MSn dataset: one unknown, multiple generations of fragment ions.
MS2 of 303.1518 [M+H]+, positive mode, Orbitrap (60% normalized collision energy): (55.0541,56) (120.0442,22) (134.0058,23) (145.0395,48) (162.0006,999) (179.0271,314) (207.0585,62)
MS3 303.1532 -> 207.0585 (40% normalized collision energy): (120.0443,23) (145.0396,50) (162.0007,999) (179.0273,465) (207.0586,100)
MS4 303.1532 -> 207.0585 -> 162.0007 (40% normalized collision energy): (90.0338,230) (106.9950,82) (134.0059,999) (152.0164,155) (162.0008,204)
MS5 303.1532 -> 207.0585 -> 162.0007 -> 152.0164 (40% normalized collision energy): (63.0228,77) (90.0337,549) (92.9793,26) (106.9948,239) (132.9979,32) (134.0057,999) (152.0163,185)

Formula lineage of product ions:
C17H23N2OS+ -(C7H12)-> C10H11N2OS+ -(C2H7N)-> C8H4NOS+
Based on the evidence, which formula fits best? C17H22N2OS. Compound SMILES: CCSc1nc2ccccc2c(=O)n1C1CCC(C)CC1.
